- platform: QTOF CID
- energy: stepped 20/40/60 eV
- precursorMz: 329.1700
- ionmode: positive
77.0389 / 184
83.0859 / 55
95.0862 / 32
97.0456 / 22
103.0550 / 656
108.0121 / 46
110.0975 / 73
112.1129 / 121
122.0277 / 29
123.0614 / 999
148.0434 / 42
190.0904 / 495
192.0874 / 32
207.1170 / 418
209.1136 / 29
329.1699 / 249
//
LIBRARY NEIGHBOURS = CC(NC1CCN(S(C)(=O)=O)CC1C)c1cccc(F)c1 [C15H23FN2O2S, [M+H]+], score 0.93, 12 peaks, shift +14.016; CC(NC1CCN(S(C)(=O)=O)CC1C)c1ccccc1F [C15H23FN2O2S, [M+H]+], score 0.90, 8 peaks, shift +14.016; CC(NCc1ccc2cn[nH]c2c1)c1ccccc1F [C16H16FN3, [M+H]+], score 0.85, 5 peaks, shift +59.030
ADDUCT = [M+H]+
NEUTRAL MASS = 328.1621
FORMULA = C16H25FN2O2S
FRAGMENTS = 190.0904 C8H16NO2S+; 148.0434 C5H10NO2S+; 123.0614 C8H8F+; 112.1129 C7H14N+; 110.0975 C7H12N+; 108.0121 C2H6NO2S+; 83.0859 C6H11+; 77.0389 C6H5+
DIAGNOSTIC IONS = 77.0389 = phenyl
GROUPS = secondary amine, sulfonamide, benzene ring, piperidine, aryl fluoride
SMILES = CCC1CN(S(C)(=O)=O)CCC1NC(C)c1cccc(F)c1
